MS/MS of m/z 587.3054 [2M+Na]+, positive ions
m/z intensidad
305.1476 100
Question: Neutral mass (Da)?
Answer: 282.1580
Question: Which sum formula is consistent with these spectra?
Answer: C14H22N2O4
Question: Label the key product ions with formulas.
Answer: 305.1476 C14H22N2NaO4+
Question: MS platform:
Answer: Bruker timsTOF Pro 2
Question: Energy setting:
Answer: 60 eV
Question: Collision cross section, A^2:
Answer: 238.1
